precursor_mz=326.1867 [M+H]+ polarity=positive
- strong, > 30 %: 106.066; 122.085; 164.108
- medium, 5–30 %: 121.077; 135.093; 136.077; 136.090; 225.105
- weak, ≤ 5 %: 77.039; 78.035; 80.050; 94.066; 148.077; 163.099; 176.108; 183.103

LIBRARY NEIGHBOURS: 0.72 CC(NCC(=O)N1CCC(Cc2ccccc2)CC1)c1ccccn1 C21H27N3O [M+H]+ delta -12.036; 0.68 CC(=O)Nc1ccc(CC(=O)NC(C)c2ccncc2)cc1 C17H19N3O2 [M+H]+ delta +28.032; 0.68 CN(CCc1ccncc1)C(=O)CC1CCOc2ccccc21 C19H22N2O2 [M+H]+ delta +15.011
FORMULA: C19H23N3O2
SMILES: COc1ccc2c(c1)CCCN2C(=O)CNC(C)c1ccncc1
INSTRUMENT: Bruker timsTOF Pro 2
COLLISION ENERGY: 40 eV
CCS: 179.8
